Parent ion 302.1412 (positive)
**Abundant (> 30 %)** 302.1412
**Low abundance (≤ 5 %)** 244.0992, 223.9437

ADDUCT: [M+H]+
FORMULA: C15H16FN5O
GROUPS: methoxy; aniline nitrogen; benzene ring; imidazole; pyrimidine; aryl fluoride
SMILES: COCCn1cnc2c(Nc3cc(F)ccc3C)ncnc21
INSTRUMENT: Orbitrap ID-X
COLLISION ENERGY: 20% (normalized)
